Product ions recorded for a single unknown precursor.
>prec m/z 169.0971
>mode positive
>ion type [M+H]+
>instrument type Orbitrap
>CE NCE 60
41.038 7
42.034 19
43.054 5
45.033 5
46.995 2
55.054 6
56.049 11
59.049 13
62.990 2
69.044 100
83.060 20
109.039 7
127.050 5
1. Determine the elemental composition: C8H12N2O2
2. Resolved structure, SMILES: n1(C(C(=O)O)C(C)C)ccnc1
